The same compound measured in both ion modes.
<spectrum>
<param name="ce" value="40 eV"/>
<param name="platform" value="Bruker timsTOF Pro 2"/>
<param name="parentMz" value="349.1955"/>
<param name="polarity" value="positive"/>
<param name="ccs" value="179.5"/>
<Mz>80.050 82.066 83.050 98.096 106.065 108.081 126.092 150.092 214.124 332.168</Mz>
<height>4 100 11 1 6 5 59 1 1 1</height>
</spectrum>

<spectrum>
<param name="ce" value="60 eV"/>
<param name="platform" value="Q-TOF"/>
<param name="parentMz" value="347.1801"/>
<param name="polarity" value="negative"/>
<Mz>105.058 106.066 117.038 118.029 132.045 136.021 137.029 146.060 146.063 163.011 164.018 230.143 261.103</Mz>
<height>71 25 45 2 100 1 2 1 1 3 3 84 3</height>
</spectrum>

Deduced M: 348.1882 from 349.1955 as [M+H]+, 348.1874 from 347.1801 as [M-H]-.
Formula: C19H28N2O2S
Fragments: from the [M+H]+ precursor, 126.092 C7H12NO+, 108.081 C7H10N+, 106.065 C7H8N+, 83.050 C5H7O+, 82.066 C5H8N+
Name: N-{3-[(oxan-4-ylsulfanyl)methyl]phenyl}-2-(piperidin-4-yl)acetamide
Smiles: O=C(CC1CCNCC1)Nc1cccc(CSC2CCOCC2)c1
